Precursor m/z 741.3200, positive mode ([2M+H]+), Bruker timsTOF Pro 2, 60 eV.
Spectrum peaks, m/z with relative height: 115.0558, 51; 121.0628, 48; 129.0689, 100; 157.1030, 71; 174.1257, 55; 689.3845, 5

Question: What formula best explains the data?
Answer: C17H26N2O5S
Question: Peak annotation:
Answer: 129.0689 C10H9+, 121.0628 C8H9O+, 115.0558 C9H7+
Question: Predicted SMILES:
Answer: CC(C)Oc1ccc(CCNS(=O)(=O)N2CCC(C(=O)O)CC2)cc1
